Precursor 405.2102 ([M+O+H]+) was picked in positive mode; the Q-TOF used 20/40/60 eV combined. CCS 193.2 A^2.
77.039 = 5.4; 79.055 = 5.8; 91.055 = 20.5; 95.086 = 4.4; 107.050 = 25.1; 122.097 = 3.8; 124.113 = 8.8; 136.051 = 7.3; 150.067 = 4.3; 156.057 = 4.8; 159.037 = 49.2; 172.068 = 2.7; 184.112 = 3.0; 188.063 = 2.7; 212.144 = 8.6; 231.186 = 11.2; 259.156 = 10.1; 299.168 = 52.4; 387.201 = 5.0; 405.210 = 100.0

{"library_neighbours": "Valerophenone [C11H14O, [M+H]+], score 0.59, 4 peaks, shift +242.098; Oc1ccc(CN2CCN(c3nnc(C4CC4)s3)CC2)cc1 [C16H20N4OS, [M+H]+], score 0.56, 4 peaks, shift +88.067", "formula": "C21H26F2N4O", "fragments": "299.168 C14H21F2N4O+, 159.037 C6H5F2N2O+, 107.050 C7H7O+", "diagnostic_ions": "91.055 = benzyl/tropylium, 77.039 = phenyl", "smiles": "Cn1cc(C(=O)NCC2CN(Cc3ccccc3)CC23CCC3)c(C(F)F)n1"}
